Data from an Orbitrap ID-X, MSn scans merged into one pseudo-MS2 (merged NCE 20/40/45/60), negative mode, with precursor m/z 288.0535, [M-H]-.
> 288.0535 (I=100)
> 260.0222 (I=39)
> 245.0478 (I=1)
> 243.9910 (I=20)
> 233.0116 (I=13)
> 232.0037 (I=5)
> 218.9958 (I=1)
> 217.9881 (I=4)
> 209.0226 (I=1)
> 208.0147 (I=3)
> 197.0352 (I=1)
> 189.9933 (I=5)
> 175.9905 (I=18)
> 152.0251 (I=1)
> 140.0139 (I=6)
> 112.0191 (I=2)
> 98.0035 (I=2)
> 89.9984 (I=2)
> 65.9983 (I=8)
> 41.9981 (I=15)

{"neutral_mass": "289.0618", "candidate_formulas": "C10H10F3N5S (-0.4 ppm), C11H12FNO7 (+3.4 ppm), C14H12ClN3O2 (-3.6 ppm), C11H15NO6S (-4.3 ppm), C6H14Cl2FN7O (-4.6 ppm); 24 CHNOPSFCl formulas within 5 ppm", "formula": "C14H12ClN3O2", "neutral_losses": "C2H4 (ethylene) to 260.0222", "class": "Organoheterocyclic compounds > Benzofurans", "smiles": "C1CCNC1c1nc(=O)c2oc3ccc(Cl)cc3c2[nH]1", "name": "8-chloro-2-[(2S)-pyrrolidin-2-yl]-[1]benzofuro[3,2-d]pyrimidin-4-ol"}
